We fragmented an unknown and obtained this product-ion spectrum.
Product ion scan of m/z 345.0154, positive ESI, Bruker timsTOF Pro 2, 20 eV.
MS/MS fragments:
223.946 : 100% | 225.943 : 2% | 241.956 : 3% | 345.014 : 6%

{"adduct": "[M+H]+", "formula": "C12H11BrF2N4O", "smiles": "n1cc(Br)cn2nc(C(=O)N(CC(F)F)C3CC3)cc12", "name": "6-bromo-N-cyclopropyl-N-(2,2-difluoroethyl)pyrazolo[1,5-a]pyrimidine-2-carboxamide"}
